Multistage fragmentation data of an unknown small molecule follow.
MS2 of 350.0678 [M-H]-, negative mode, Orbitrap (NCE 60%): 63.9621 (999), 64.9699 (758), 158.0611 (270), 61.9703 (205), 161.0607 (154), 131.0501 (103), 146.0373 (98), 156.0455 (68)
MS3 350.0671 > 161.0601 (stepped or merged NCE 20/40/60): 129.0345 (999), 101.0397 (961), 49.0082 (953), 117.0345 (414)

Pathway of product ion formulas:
C14H15F3NO4S- -(C4H6F3NO2S)-> C10H9O2-
Which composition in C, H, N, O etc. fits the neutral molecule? C14H16F3NO4S. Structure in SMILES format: COC(CNS(=O)(=O)CCC(F)(F)F)c1cc2ccccc2o1.
